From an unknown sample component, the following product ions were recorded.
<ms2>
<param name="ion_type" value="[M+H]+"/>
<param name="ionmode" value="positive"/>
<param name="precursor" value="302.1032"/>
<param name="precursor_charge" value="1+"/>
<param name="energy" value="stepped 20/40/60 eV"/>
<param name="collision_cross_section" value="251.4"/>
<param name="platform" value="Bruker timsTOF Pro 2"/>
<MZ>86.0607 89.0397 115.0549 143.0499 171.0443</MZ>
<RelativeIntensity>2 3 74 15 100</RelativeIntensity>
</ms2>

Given [M+H]+, one obtains M = 302.1032 - 1.0073 = 301.0959 Da.
For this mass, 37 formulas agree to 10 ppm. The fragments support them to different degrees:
C9H15N7O3S +0.7 ppm, 100%
C17H11N5O -1.4 ppm, 100%
C12H11F4N5 +2.9 ppm, 100%
C16H15NO5 +3.0 ppm, 100%
In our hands C16H15NO5 and C17H11N5O covered the product ions equally; we went with C16H15NO5 (+3.0 ppm, RDBE 10).
The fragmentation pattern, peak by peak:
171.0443 C11H7O2+, loss of C5H9NO3
143.0499 C10H7O+, loss of C6H9NO4
115.0549 C9H7+, loss of C7H9NO5
89.0397 C7H5+, loss of C9H11NO5
Bond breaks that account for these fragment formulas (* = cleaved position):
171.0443 *C(=O)c1cccc(-c2ccoc2)c1
143.0499 *c1cccc(-c2ccoc2)c1
Output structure O=C(O)C1COCCN1C(=O)c1cccc(-c2ccoc2)c1, formula C16H15NO5.
